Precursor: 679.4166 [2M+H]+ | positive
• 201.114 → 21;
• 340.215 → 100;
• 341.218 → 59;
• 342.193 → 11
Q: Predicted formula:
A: C19H25N5O
Q: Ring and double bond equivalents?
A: 10
Q: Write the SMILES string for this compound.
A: CC1(CNC(=O)N2CCn3c(nnc3-c3ccccc3)C2)CCCC1
Q: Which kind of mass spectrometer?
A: Bruker timsTOF Pro 2
Q: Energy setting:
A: 60 eV
Q: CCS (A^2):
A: 270.0
